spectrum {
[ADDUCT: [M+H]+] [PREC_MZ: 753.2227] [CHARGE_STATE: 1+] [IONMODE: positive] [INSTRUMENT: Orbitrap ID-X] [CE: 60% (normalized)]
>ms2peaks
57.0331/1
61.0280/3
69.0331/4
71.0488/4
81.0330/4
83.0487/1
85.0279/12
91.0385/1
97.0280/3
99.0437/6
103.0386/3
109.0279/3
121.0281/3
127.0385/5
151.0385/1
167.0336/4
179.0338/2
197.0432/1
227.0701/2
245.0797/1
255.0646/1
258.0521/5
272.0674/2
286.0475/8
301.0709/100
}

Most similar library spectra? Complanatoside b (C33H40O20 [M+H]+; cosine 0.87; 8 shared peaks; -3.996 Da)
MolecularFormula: C34H40O19
Determine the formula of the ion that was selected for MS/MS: C34H41O19+
Fragment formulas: 301.0709 C16H13O6+, 286.0475 C15H10O6+, 258.0521 C14H10O5+, 127.0385 C6H7O3+, 99.0437 C5H7O2+, 85.0279 C4H5O2+, 71.0488 C4H7O+, 69.0331 C4H5O+
Which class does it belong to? Flavonoids / Flavonoid glycosides
Substructures: carboxylic acid; ester; phenol; alcohol; methoxy; glycoside; benzene ring
2D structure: COc1cc(O)c2c(=O)c(OC3OC(COC(=O)CC(C)(O)CC(=O)O)C(OC4OC(C)C(O)C(O)C4O)C(O)C3O)c(-c3ccc(O)cc3)oc2c1
